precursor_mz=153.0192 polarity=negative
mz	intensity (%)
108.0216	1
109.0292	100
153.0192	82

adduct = [M-H]-
candidate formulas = C5H8F2OS (+0.5 ppm), C7H6O4 (-0.9 ppm)
formula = C7H6O4
class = Benzoic acids and derivatives
name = 2,3-Dihydroxybenzoic acid
smiles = O=C(O)c1cccc(O)c1O
instrument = Orbitrap ID-X
collision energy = 20% (normalized)
